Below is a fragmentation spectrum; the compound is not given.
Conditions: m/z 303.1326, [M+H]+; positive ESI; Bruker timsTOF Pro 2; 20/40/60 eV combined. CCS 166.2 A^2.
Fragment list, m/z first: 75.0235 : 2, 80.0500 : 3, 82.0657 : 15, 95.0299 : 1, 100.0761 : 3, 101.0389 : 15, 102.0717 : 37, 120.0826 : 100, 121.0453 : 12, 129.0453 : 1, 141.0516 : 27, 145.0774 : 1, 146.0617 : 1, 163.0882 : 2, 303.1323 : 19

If [M+H]+ is correct, the neutral compound is 303.1326 - 1.0073 = 302.1253 Da.
41 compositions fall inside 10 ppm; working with C14H17F3N2O2 (+3.7 ppm; RDBE 6).
Diagnostic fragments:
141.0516 C8H7F2+, loss of C6H11FN2O2
120.0826 C5H11FNO+, loss of C9H7F2NO
102.0717 C5H9FN+, loss of C9H9F2NO2
101.0389 C8H5+, loss of C6H13F3N2O2
82.0657 C5H8N+, loss of C9H10F3NO2
Rough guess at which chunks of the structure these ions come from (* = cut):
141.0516 *C(C)c1ccc(F)cc1F
120.0826 *N1CC(F)CC1CO
102.0717 *CC1CC(F)CN1*
The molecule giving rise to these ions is CC(NC(=O)N1CC(F)CC1CO)c1ccc(F)cc1F (C14H17F3N2O2).
